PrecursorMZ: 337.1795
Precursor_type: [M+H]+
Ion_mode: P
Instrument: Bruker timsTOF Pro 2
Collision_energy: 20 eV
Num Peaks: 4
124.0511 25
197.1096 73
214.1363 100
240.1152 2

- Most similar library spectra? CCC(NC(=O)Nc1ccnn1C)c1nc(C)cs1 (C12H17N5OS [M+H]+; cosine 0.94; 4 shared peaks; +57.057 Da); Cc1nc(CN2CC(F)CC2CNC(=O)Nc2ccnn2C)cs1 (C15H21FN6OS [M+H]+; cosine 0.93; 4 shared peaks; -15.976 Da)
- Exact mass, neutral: 336.1710
- Identify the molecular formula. C15H21FN6O2
- Annotation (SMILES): Cc1cc(CN2CC(F)CC2CNC(=O)Nc2ccnn2C)on1
